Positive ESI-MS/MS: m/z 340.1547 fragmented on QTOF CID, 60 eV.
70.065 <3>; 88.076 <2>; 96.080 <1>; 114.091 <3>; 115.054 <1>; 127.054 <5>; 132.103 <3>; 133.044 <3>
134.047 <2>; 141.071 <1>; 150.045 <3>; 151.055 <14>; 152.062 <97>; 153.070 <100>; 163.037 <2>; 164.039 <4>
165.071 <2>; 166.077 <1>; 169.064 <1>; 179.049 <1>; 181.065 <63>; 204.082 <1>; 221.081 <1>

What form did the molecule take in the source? [M+H]+. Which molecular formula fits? C20H21NO4. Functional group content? amide; alcohol; benzene ring; morpholine; furan. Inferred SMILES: CC1COC(CO)CN1C(=O)Cc1cc2c(ccc3ccccc32)o1.
